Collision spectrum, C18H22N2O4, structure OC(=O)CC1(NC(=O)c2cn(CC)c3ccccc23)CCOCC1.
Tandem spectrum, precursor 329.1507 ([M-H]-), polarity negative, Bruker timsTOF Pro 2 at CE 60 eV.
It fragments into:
strong (>30%): 116.0497
medium (5-30%): 159.0565 144.0829 142.0654 130.0626 111.0441
Ion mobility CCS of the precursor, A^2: 186.3
